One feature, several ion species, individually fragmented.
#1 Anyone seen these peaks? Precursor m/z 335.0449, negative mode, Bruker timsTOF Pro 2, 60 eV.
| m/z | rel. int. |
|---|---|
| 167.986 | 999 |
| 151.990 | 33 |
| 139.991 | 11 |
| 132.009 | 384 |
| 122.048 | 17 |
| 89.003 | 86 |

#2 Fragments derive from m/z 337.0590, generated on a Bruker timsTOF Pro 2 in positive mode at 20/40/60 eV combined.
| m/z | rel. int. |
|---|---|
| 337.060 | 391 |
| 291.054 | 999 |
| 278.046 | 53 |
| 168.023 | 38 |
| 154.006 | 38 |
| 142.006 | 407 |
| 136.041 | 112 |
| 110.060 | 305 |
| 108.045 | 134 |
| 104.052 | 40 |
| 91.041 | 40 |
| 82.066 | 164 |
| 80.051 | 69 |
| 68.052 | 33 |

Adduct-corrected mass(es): 336.0522 from 335.0449 as [M-H]-; 336.0517 from 337.0590 as [M+H]+.
{"formula": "C15H13ClN2O5", "fragments": "from the [M-H]- precursor, 167.986 C7H3ClNO2-; 151.990 C7H3ClNO-; 132.009 C7H2NO2-; 89.003 C6HO-", "smiles": "C(=O)(O)COc1ccc(NC(=O)c2cc(C3CC3)no2)cc1Cl"}
